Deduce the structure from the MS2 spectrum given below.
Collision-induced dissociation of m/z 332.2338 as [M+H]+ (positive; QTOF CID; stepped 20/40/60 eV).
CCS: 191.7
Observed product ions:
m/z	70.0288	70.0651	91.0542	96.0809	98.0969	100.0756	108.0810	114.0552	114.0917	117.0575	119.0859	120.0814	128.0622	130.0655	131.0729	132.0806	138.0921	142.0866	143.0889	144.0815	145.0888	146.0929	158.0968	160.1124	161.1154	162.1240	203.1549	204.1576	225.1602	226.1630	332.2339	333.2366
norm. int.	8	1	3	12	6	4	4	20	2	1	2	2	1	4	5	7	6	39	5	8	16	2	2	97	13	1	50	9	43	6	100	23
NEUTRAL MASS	331.2260
PRECURSOR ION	C19H30N3O2+
FRAGMENTS	225.1602 C12H21N2O2+; 203.1549 C13H19N2+; 160.1124 C11H14N+; 145.0888 C10H11N+; 142.0866 C7H12NO2+; 114.0552 C5H8NO2+; 96.0809 C6H10N+; 70.0288 C3H4NO+
FORMULA	C19H29N3O2
RDBE	7
SMILES	Cc1cccc(NC2CCN(CCC(=O)N3CCOCC3)CC2)c1
